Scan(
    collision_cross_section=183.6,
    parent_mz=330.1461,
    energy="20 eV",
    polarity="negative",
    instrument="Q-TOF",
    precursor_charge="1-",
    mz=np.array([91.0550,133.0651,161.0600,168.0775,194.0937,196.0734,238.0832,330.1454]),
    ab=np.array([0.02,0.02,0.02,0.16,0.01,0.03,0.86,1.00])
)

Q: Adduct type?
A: [M-H]-
Q: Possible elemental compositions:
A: C17H21N3O4 (+0.5 ppm), C13H28F2NO2PS (-3.8 ppm), C16H26ClNO4 (-5.0 ppm), C13H17N9O2 (+8.6 ppm); 44 CHNOPSFCl formulas within 10 ppm
Q: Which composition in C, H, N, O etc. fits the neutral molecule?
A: C17H21N3O4
Q: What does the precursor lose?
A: C7H8 (toluene) to 238.0832
Q: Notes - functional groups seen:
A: amide, alcohol, benzene ring, piperidine
Q: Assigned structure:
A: CC(O)(Cc1ccccc1)C(=O)N1CCC(c2n[nH]c(=O)o2)CC1
